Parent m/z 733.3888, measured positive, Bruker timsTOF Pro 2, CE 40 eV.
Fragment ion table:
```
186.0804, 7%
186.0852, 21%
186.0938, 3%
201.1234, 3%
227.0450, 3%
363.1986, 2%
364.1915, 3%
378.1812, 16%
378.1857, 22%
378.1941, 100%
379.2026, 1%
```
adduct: [2M+Na]+
neutral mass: 355.2008
formula: C19H25N5O2
precursor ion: C38H50N10NaO4+
